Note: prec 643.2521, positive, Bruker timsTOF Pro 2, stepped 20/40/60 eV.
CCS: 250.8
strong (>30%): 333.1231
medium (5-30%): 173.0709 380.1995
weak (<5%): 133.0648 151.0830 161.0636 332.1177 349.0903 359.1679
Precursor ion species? [2M+Na]+. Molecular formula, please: C18H18N2O3. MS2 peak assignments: 173.0709 C10H9N2O+. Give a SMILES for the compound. CCc1ccnc(C(=O)NC2CC(C(=O)O)c3ccccc32)c1. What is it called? 3-(4-ethylpyridine-2-amido)-2,3-dihydro-1H-indene-1-carboxylic acid.
